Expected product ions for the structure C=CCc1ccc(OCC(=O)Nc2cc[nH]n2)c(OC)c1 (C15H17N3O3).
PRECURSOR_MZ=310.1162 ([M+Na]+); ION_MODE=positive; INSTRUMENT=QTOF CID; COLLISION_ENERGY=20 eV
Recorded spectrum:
(310.1165 100) (C15H17N3NaO3+)
(131.0857 67) (C10H11+)
(121.0653 59) (C8H9O+)
(168.1026 55) (C9H14NO2+)
(140.1075 35)
(268.0977 15)
(147.0404 13) (C7H8NaO2+)
(185.1288 12)
